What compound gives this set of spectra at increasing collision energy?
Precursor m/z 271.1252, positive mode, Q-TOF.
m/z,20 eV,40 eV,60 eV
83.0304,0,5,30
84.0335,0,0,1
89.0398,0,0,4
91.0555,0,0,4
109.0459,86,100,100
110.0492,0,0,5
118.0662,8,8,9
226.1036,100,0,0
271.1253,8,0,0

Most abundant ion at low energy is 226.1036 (C15H13FN+); at high energy it is 109.0459 (C7H6F+).
ADDUCT	[M+H]+
FRAGMENTS	226.1036 C15H13FN+; 109.0459 C7H6F+
FORMULA	C16H15FN2O
SMILES	NC(=O)C1Cc2ccccc2N1Cc1ccc(F)cc1
